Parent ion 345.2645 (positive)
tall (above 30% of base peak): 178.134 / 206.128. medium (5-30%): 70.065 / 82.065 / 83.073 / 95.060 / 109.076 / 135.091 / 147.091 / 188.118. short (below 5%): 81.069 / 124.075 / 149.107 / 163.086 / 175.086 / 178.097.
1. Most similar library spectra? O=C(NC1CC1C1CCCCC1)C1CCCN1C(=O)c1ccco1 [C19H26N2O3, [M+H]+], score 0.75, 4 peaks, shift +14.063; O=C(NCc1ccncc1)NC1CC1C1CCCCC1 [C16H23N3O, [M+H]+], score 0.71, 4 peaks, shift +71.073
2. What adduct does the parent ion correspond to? [M+H]+
3. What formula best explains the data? C20H32N4O
4. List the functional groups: amide; tertiary amine; piperidine; pyrazole
5. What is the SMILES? CN1CCC(C(=O)NCC2CCC3(CC2)CC3)C(c2ccnn2C)C1
6. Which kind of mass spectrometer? Orbitrap ID-X
7. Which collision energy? NCE 45
